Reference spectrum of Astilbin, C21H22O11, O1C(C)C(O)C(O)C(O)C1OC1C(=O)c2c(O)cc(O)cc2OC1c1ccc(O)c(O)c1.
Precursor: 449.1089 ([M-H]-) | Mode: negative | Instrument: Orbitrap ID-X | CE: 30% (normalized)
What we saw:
strong (>30%): 151.0037 285.0390
medium (5-30%): 125.0244 151.0402 177.0192 178.9985 180.0063 297.0962 303.0492
weak (<5%): 107.0140 150.0324
